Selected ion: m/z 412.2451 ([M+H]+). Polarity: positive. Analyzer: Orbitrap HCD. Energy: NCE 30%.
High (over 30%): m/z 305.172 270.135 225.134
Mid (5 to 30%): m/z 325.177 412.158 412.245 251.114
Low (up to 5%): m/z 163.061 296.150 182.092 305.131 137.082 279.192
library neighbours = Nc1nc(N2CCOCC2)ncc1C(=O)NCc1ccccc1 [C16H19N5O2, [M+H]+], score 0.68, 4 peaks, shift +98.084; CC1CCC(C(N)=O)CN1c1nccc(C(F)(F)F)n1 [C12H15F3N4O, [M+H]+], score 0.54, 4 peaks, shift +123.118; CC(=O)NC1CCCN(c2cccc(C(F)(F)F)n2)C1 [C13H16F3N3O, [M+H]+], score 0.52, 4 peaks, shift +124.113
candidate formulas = C21H29N7O2 (-1.1 ppm), C22H38NO2PS (+4.2 ppm), C26H34FNS (-4.3 ppm), C20H33F4NO3 (-4.5 ppm); 31 CHNOPSFCl formulas within 5 ppm
formula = C21H29N7O2
